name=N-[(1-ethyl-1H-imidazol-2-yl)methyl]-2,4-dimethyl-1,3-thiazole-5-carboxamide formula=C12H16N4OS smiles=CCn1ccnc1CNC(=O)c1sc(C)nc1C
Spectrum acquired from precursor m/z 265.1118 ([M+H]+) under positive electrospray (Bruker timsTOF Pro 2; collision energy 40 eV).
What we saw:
strong (>30%): 81.0454 [C4H5N2+] 109.0770 [C6H9N2+] 112.0222 [C5H6NS+] 140.0171 [C6H6NOS+]
medium (5-30%): 70.9959 97.0767 [C5H9N2+]
CCS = 162.8
